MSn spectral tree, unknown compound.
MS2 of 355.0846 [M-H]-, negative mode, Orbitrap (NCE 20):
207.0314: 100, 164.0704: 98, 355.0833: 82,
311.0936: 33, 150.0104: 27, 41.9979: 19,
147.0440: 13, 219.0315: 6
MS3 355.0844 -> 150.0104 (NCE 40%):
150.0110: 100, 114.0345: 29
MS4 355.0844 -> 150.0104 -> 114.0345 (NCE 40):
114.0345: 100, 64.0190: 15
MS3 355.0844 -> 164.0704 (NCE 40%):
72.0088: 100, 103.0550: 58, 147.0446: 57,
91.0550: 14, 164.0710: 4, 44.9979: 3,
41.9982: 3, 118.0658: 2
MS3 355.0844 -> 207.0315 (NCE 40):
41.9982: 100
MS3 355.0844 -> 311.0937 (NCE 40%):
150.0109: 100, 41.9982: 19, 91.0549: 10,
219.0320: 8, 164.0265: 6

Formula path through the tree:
C19H16ClN2O3- -(C9H8O2)-> C10H8ClN2O-
C19H16ClN2O3- -(CO2)-> C18H16ClN2O-
Formula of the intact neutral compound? C19H17ClN2O3
Molecular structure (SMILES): O=C(Cn1ccc2ccc(Cl)cc21)NC(Cc1ccccc1)C(=O)O
